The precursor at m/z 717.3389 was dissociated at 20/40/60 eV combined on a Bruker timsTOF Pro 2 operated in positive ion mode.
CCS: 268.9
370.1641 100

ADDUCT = [2M+Na]+
FORMULA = C20H21N5O
PRECURSOR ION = C40H42N10NaO2+
FRAGMENTS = 370.1641 C20H21N5NaO+
